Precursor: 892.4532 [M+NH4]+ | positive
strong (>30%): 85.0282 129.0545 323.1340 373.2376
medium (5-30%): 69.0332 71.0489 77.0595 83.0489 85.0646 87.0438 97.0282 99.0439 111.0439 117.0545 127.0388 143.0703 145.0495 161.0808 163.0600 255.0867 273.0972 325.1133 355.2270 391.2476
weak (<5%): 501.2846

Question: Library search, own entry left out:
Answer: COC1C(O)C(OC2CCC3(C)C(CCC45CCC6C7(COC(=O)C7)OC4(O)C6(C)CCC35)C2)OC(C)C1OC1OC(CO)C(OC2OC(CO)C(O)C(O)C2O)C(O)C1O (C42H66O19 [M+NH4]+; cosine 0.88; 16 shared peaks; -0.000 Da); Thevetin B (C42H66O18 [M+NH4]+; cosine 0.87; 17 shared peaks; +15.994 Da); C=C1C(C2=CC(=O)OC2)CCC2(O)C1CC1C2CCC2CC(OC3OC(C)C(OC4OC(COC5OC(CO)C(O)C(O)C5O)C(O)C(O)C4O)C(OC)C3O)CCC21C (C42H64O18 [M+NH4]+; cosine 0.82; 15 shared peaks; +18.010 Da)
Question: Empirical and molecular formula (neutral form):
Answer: C42H66O19
Question: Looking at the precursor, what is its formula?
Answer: C42H70NO19+
Question: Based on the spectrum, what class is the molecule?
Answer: Lipids and lipid-like molecules > Steroids and steroid derivatives > Steroid lactones
Question: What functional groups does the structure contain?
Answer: lactone, alcohol, methoxy, glycoside, steroid-type tetracycle
Question: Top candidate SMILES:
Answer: COC1C(O)C(OC2CCC3(C)C(CCC4C3CCC35COC6(COC(=O)C6)C3CCC45O)C2)OC(C)C1OC1OC(CO)C(OC2OC(CO)C(O)C(O)C2O)C(O)C1O
Question: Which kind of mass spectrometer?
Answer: Orbitrap ID-X
Question: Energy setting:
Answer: stepped or merged NCE 15/20/60
